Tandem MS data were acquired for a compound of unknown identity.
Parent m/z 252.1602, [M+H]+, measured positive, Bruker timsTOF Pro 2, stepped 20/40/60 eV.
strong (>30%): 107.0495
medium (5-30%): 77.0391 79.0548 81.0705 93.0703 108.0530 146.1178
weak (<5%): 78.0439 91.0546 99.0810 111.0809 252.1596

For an [M+H]+ ion, the uncharged species has mass 252.1602 - 1.0073 = 251.1529 Da.
8 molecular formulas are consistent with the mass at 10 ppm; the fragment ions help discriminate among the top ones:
C7H21N7OS +0.4 ppm, 18%
C14H21NO3 +3.1 ppm, 96%
C12H18FN5 -6.8 ppm, 25%
C8H22N5O2P +7.2 ppm, 18%
Fragment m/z 146.1178 (C7H16NO2+) is derivable from C14H21NO3 only; C12H18FN5 lacks the atoms for it.
Given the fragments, C14H21NO3 is the most plausible formula (+3.1 ppm; RDBE 5).
Annotated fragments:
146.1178 C7H16NO2+, loss of C7H6O
107.0495 C7H7O+, loss of C7H15NO2; hydroxybenzyl
93.0703 C7H9+, loss of C7H13NO3
91.0546 C7H7+, loss of C7H15NO3; benzyl/tropylium
81.0705 C6H9+, loss of C8H13NO3
79.0548 C6H7+, loss of C8H15NO3
77.0391 C6H5+, loss of C8H17NO3; phenyl
These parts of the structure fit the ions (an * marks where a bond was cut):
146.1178 *NC1(CCO)CCOCC1
107.0495 *Cc1ccc(O)cc1
93.0703 *Cc1ccc(*)cc1
91.0546 *Cc1ccc(*)cc1
Output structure OCCC1(NCc2ccc(O)cc2)CCOCC1, formula C14H21NO3.
